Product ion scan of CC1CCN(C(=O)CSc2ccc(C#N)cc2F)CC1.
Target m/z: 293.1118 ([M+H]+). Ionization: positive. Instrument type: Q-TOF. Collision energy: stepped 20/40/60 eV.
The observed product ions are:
70.0653/2 (C4H8N+)
84.0808/37 (C5H10N+)
98.0966/9 (C6H12N+)
100.1124/100 (C6H14N+)
113.0837/2 (C6H11NO+)
122.0404/2 (C7H5FN+)
126.0917/16 (C7H12NO+)
140.1075/2 (C8H14NO+)
141.1153/5 (C8H15NO+)
166.0128/15 (C8H5FNS+)
293.1123/99 (C15H18FN2OS+)
CCS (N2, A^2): 168.2
